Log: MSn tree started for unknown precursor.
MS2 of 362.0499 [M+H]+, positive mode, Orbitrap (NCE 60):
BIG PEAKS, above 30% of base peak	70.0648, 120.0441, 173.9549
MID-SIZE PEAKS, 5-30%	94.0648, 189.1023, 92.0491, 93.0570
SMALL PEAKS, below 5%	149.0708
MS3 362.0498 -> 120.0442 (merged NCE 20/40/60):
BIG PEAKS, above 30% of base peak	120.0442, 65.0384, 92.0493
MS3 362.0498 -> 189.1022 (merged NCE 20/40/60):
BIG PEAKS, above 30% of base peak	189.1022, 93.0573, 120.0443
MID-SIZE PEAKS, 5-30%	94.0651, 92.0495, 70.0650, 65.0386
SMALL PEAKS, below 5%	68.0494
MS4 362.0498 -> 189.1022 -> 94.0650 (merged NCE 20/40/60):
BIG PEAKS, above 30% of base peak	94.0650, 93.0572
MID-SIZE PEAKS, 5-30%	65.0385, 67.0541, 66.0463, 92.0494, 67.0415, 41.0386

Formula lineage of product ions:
C16H17BrN3O2+ -(C9H11BrN2O)-> C7H6NO+
C16H17BrN3O2+ -(C5H4BrNO)-> C11H13N2O+ -(C5H5NO)-> C6H8N+
Formula:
C16H16BrN3O2
Structure, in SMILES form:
O=C(Cc1cccnc1)N1CCC(Oc2ccncc2Br)C1
